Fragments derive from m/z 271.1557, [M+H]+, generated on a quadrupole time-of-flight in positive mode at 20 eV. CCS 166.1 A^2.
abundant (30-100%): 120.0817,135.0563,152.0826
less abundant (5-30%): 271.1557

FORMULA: C15H18N4O
FRAGMENTS: 152.0826 C7H10N3O+; 135.0563 C7H7N2O+; 120.0817 C8H10N+
SMILES: Cc1cnccc1CCNC(=O)c1cn2c(n1)CCC2
NAME: N-[2-(3-methylpyridin-4-yl)ethyl]-5H,6H,7H-pyrrolo[1,2-a]imidazole-2-carboxamide
